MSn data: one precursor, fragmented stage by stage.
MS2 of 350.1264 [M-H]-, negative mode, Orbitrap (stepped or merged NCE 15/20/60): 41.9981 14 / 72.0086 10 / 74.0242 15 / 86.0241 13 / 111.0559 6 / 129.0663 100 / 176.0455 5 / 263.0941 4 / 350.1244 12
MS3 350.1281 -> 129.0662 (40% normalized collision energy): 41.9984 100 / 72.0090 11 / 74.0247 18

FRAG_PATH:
C17H21ClN3O3- -(C12H12ClNO)-> C5H9N2O2-
Proposed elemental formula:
C17H22ClN3O3
Structure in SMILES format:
NC(=O)C1CN(C(=O)NCC2(c3ccc(Cl)cc3)CCC2)CCO1
